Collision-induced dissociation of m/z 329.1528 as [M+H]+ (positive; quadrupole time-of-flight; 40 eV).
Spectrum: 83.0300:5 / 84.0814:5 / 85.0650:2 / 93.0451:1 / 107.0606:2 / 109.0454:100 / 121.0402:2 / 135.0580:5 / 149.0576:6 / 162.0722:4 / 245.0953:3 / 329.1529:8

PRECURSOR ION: C16H18FN6O+
DIAGNOSTIC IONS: 109.0454 = fluorobenzyl
FORMULA: C16H17FN6O
RDBE: 11
SMILES: Fc1cccc(CN(CC2CCCO2)c2ccc3nnnn3n2)c1
